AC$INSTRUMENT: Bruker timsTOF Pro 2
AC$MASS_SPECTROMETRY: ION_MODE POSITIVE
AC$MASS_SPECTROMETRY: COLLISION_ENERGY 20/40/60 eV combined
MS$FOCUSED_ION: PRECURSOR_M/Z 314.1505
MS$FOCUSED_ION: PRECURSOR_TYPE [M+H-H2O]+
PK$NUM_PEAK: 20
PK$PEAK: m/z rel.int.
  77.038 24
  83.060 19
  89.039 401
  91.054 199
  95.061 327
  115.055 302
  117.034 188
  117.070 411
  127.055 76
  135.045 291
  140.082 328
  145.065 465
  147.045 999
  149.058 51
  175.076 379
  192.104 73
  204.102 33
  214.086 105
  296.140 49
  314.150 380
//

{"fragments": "175.076 C11H11O2+, 147.045 C9H7O2+, 145.065 C10H9O+, 140.082 C6H10N3O+, 117.070 C9H9+, 115.055 C9H7+, 95.061 C5H7N2+, 89.039 C7H5+", "formula": "C17H21N3O4", "smiles": "CCOc1cc(C(=O)N2CCOC(c3nnc(C)o3)C2)ccc1C"}
